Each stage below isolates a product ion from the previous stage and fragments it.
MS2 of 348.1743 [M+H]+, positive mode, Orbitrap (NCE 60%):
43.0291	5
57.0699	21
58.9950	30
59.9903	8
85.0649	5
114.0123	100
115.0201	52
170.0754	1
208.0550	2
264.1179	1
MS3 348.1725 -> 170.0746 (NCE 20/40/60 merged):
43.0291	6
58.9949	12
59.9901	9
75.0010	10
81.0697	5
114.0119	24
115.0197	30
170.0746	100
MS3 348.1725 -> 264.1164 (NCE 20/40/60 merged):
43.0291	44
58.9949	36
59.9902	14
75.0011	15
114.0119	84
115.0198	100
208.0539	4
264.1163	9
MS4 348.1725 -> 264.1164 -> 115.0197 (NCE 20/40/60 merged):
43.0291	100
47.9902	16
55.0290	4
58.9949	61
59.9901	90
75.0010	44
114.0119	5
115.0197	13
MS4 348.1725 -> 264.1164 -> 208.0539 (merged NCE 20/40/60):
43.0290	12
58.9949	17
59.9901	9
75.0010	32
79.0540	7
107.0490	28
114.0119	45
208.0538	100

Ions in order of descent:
C18H26N3O2S+ -(C11H14O2)-> C7H12N3S+
C18H26N3O2S+ -(C5H8O)-> C13H18N3OS+ -(C10H13O)-> C3H5N3S+
C18H26N3O2S+ -(C5H8O)-> C13H18N3OS+ -(C4H8)-> C9H10N3OS+
1. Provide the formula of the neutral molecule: C18H25N3O2S
2. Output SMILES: CCCCC(=O)Nc1nnc(COc2ccc(C(C)(C)C)cc2)s1
